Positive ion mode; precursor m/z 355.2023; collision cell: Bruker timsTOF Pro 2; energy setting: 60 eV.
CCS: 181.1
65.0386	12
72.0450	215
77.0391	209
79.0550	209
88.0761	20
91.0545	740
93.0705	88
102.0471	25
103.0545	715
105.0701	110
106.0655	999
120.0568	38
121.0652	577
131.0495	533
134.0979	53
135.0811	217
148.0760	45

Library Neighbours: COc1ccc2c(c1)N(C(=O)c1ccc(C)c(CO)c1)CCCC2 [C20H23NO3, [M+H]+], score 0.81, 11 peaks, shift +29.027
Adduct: [M+H]+
Candidate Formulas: C21H26N2O3 (+1.9 ppm), C14H23FN8O2 (+6.3 ppm), C10H26N8O6 (-7.1 ppm); 44 CHNOPSFCl formulas within 10 ppm
Formula: C21H26N2O3
Fragments: 135.0811 C9H11O+, 131.0495 C9H7O+, 121.0652 C8H9O+, 106.0655 C7H8N+, 103.0545 C8H7+, 91.0545 C7H7+, 79.0550 C6H7+, 72.0450 C3H6NO+
Diagnostic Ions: 91.0545 = benzyl/tropylium; 77.0391 = phenyl
Smiles: COc1ccccc1CCC(=O)NC(CC(=O)N(C)C)c1ccccc1
